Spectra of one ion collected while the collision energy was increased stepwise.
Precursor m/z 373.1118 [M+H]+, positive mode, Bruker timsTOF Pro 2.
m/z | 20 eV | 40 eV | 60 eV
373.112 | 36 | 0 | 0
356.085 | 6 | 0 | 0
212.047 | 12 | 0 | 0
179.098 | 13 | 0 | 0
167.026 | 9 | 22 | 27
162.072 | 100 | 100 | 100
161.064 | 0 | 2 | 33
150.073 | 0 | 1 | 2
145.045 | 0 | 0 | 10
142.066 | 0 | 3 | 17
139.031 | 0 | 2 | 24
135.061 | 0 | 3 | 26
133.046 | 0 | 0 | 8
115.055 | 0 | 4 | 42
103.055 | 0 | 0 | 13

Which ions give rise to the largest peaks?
212.047 C10H11ClNO2+; 179.098 C10H12FN2+; 167.026 C9H8ClO+; 162.072 C10H9FN+; 161.064 C10H8FN+; 139.031 C8H8Cl+; 115.055 C9H7+
Neutral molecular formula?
C20H18ClFN2O2
Propose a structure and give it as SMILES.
O=C(Cc1cc(Cl)cc2c1OCC2)NCCc1c[nH]c2cc(F)ccc12
